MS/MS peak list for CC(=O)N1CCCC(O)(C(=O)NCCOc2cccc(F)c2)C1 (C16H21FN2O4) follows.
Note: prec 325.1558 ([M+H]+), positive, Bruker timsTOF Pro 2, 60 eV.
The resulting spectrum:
100.076:100[C5H10NO+] 110.061:61 82.066:43[C5H8N+] 84.081:39[C5H10N+] 109.046:16[C7H6F+] 80.050:10[C5H6N+] 95.030:7[C6H4F+] 153.102:6[C8H13N2O+] 124.076:6[C7H10NO+] 113.040:5[C6H6FO+] 126.093:4[C7H12NO+] 153.107:3 70.028:3[C3H4NO+] 111.060:3[C7H8F+] 139.055:3[C8H8FO+] 123.035:3 67.043:3[C4H5N+] 153.113:2 123.090:2[C7H11N2+]
Ion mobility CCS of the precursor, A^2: 170.8
